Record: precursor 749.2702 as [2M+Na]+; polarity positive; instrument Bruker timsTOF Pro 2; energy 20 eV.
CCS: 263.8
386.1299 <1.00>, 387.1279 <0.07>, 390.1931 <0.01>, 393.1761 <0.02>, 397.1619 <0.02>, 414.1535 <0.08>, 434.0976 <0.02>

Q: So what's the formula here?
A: C18H19F2N3O3
